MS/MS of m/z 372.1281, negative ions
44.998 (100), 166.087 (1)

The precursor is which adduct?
[M+HCOO]-
Possible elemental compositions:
C19H21NO2S (+1.8 ppm), C10H22ClN5O5 (-3.2 ppm), C16H20ClF2N3 (-4.5 ppm); 18 CHNOPSFCl formulas within 5 ppm
Anyone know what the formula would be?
C19H21NO2S
Which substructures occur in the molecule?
amide; alcohol; benzene ring; thiophene
Any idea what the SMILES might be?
C(=O)(NCC(O)c1ccc(-c2cccs2)cc1)C1CC=CCC1
MS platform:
Orbitrap ID-X
Which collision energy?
NCE 60
